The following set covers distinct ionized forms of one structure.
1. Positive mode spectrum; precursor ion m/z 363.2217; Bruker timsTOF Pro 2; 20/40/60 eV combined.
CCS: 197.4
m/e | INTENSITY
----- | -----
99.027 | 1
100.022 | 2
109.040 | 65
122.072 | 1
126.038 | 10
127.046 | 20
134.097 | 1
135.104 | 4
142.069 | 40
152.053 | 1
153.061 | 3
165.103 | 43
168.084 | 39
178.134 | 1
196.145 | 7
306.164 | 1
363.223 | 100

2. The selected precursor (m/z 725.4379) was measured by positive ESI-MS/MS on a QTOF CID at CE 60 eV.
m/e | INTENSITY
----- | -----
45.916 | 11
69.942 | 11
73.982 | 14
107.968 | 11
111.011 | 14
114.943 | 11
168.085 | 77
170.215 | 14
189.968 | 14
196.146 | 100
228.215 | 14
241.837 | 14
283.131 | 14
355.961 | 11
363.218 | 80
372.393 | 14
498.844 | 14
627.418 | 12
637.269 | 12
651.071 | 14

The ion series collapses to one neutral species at 362.2144 from 363.2217 as [M+H]+, 362.2153 from 725.4379 as [2M+H]+.
FORMULA	C19H30N4OS
FRAGMENTS	from the [M+H]+ precursor, 168.084 C9H14NS+; 165.103 C9H13N2O+; 142.069 C7H12NS+; 127.046 C6H9NS+; 109.040 C5H5N2O+
SMILES	CCC(C)n1nc(C(=O)N(C)C(C)c2sc(C(C)C)nc2C)cc1C
